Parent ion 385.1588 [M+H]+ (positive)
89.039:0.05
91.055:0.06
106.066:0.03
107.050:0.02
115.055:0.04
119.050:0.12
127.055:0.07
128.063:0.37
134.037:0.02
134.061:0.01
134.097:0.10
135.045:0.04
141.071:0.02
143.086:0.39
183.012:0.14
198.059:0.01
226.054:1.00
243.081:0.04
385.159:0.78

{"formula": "C21H24N2O3S", "fragments": "226.054 C10H12NO3S+; 143.086 C11H11+; 128.063 C10H8+", "smiles": "CCNS(=O)(=O)c1ccc(C)c(C(=O)N2CC3CCC2c2ccccc23)c1", "instrument": "Bruker timsTOF Pro 2", "collision_energy": "20/40/60 eV combined", "ccs": "192.9"}
